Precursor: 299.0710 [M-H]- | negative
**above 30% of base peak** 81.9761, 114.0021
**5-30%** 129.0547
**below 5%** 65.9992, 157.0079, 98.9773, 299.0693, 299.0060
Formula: C12H16N2O5S
Fragments: 129.0547 C6H9O3-, 114.0021 C4H4NOS-, 81.9761 C3NS-
Groups: carboxylic acid, amide, methoxy
Smiles: COc1cc(C(=O)NCC2(C(=O)O)CCOCC2)sn1
Instrument: Bruker timsTOF Pro 2
Collision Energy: 40 eV
Ccs: 169.2
